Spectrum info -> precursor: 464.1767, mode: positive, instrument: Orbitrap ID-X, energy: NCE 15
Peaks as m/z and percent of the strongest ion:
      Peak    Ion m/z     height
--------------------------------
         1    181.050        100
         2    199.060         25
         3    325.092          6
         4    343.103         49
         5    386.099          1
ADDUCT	[M+NH4]+
CANDIDATE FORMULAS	C15H31ClN4O5S2 (+1.0 ppm), C19H26O12 (+1.0 ppm), C15H27N8O2PS2 (-1.6 ppm), C10H26ClF3N8O4S (-2.2 ppm); 136 CHNOPSFCl formulas within 5 ppm
FORMULA	C19H26O12
FRAGMENTS	343.103 C15H19O9+; 199.060 C9H11O5+; 181.050 C9H9O4+
CLASS	Phenylpropanoids and polyketides > Tannins > Hydrolyzable tannins
SMILES	O(C)c1cc(C(=O)OCC2OC(OC(C)(C)C(=O)O)C(O)C(O)C2O)cc(OC)c1O
